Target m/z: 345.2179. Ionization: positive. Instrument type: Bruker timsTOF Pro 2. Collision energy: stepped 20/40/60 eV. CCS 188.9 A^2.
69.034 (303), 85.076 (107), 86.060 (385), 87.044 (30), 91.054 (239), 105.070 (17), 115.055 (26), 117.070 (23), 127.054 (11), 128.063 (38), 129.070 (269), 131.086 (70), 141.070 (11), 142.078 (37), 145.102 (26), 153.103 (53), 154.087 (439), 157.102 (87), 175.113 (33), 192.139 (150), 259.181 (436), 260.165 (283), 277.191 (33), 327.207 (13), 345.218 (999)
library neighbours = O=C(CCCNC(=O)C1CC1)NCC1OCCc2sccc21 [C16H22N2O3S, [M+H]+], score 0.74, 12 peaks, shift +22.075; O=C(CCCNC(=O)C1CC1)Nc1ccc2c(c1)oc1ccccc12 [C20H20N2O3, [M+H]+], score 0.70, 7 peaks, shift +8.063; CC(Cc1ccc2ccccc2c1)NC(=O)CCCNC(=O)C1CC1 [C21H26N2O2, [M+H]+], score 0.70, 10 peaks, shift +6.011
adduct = [M+H]+
neutral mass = 344.2100
candidate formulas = C20H28N2O3 (+1.8 ppm), C20H28F4 (-6.1 ppm), C17H29F5O (-9.4 ppm); 27 CHNOPSFCl formulas within 10 ppm
formula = C20H28N2O3
fragments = 260.165 C16H22NO2+, 259.181 C16H23N2O+, 192.139 C12H18NO+, 154.087 C8H12NO2+, 129.070 C10H9+, 91.054 C7H7+, 86.060 C4H8NO+, 69.034 C4H5O+
smiles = O=C(CCCNC(=O)C1CC1)NCC1(c2ccccc2)CCOCC1
